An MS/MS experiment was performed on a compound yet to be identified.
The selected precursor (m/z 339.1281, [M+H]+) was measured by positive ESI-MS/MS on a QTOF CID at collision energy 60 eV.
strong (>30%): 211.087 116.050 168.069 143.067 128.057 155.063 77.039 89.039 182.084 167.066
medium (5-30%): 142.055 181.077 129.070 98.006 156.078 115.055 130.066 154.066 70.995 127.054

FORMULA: C18H18N4OS
SMILES: CN(Cc1cscn1)C(=O)c1cc(C2CC2)nn1-c1ccccc1
